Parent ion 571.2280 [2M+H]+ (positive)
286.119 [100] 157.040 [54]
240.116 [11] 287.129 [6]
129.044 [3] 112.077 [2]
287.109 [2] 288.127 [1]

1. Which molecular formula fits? C15H15N3O3
2. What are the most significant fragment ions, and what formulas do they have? 286.119 C15H16N3O3+; 157.040 C9H5N2O+; 129.044 C8H5N2+
3. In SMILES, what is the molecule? CC1(C(=O)O)CCN(C(=O)c2ccc3nccnc3c2)C1
4. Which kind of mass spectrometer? Bruker timsTOF Pro 2
5. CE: stepped 20/40/60 eV
6. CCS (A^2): 228.2
